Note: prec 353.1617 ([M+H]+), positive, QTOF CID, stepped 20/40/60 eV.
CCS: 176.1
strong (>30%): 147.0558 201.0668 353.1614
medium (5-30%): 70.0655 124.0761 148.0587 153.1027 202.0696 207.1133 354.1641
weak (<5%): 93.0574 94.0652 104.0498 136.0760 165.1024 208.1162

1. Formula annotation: C19H20N4O3
2. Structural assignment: Cc1cc(C2CCCN2C(=O)CCn2cnc3ccccc3c2=O)no1
3. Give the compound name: 3-{3-[2-(5-methyl-1,2-oxazol-3-yl)pyrrolidin-1-yl]-3-oxopropyl}-3,4-dihydroquinazolin-4-one
